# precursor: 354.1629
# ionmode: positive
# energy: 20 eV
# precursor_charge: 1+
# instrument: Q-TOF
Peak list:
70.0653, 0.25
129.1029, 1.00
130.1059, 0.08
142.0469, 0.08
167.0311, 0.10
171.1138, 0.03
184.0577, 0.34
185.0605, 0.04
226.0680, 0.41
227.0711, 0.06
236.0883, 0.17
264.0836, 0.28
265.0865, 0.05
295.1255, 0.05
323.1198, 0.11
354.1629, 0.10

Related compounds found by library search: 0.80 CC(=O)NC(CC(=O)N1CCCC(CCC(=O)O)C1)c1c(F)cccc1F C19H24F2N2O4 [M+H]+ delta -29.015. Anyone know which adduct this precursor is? [M+H]+. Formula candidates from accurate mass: C19H25ClFNO2 (-0.5 ppm), C17H21F2N3O3 (+1.5 ppm), C21H24NO2P (+3.3 ppm); 54 CHNOPSFCl formulas within 10 ppm. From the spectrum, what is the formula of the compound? C17H21F2N3O3. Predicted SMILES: CNC(=O)C1CCCN1C(=O)CC(NC(C)=O)c1c(F)cccc1F.
